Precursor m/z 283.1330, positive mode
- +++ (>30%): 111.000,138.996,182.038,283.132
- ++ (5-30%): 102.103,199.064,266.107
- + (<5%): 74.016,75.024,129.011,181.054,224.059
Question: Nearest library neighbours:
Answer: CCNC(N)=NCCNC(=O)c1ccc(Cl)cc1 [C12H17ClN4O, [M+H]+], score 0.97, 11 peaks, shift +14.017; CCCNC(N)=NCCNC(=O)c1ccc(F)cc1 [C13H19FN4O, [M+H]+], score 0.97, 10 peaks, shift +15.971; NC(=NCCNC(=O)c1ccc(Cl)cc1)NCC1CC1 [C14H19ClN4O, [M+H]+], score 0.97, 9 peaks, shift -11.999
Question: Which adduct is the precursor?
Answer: [M+H]+
Question: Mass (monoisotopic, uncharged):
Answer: 282.1247
Question: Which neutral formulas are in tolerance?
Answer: C13H19ClN4O (+3.5 ppm), C8H19FN6O2S (-6.0 ppm), C10H23ClN4OS (-8.5 ppm), C11H23O6P (+8.9 ppm); 26 CHNOPSFCl formulas within 10 ppm
Question: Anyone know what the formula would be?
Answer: C13H19ClN4O
Question: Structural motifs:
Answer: amide; guanidine; benzene ring; aryl chloride
Question: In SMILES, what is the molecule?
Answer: C(=O)(NCCN=C(N)NC(C)C)c1ccc(Cl)cc1
Question: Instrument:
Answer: Bruker timsTOF Pro 2
Question: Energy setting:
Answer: 20/40/60 eV combined
Question: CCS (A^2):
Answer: 171.4
